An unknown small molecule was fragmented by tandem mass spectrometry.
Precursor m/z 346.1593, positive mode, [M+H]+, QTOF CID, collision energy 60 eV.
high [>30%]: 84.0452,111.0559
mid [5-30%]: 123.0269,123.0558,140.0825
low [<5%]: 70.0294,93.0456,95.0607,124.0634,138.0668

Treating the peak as [M+H]+ leaves a neutral of 346.1593 - 1.0073 = 345.1520 Da.
Got 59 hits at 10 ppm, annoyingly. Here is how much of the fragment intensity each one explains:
C13H18F3N7O -1.4 ppm, 100%
C18H23N3O2S +2.7 ppm, 100%
C10H19N9O5 +3.2 ppm, 100%
C14H23N3O7 -4.6 ppm, 100%
C15H21F2N3O4 +5.8 ppm, 100%
Equal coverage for C18H23N3O2S and C10H19N9O5 in the MS/MS; the formula we report is C18H23N3O2S (+2.7 ppm, RDBE 9).
Formulas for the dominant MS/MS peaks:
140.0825 C6H10N3O+, loss of C12H14OS
138.0668 C6H8N3O+, loss of C12H16OS
124.0634 C6H8N2O+, loss of C12H16NOS
123.0558 C6H7N2O+, loss of C12H17NOS
123.0269 C7H7S+, loss of C11H17N3O2
111.0559 C5H7N2O+, loss of C13H17NOS
95.0607 C5H7N2+, loss of C13H17NO2S
These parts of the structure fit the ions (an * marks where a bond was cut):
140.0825 *NCc1nc(C)cc(=O)[nH]1
138.0668 *NCc1nc(C)cc(=O)[nH]1
124.0634 *Cc1nc(C)cc(=O)[nH]1
123.0558 *Cc1nc(C)cc(=O)[nH]1
Pretty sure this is Cc1cc(=O)[nH]c(CNC(=O)CSc2ccc(C(C)(C)C)cc2)n1 - formula checks out as C18H23N3O2S.
